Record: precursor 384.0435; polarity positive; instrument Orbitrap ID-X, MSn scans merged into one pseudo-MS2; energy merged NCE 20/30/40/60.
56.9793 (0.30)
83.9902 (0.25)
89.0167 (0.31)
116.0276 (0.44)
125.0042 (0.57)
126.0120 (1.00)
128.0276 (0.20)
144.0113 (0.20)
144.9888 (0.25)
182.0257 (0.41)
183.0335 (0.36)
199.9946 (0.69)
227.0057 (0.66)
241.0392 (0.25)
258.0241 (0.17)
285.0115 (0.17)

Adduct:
[M+H]+
What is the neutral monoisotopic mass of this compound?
383.0358
Anyone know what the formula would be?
C13H13N5O5S2
Proposed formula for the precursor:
C13H14N5O5S2+
So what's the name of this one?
ceftizoxime
Structure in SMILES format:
CON=C(C(=O)NC1C(=O)N2C(C(=O)O)=CCSC12)c1csc(N)n1
